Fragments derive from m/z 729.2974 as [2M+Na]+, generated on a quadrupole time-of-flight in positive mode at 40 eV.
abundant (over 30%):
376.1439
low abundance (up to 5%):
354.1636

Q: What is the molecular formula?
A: C20H20FN3O2
